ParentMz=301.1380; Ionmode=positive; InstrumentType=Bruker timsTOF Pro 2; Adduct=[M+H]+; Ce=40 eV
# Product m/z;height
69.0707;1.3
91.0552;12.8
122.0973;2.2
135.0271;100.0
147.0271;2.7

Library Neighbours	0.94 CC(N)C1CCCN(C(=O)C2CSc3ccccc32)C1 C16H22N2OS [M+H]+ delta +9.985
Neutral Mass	300.1296
Candidate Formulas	C17H20N2OS (+3.6 ppm), C11H20ClF3N4 (-7.1 ppm), C14H24N2OS2 (-7.6 ppm), C10H21FN2O7 (-8.5 ppm), C16H19F3O2 (-10.0 ppm); 36 CHNOPSFCl formulas within 10 ppm
Formula	C17H20N2OS
Precursor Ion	C17H21N2OS+
Fragments	135.0271 C8H7S+; 91.0552 C7H7+
Rdbe	9
Groups	amide; nitrile; thioether; benzene ring
Smiles	CC(C1CC1)N(CCC#N)C(=O)C1CSc2ccccc21
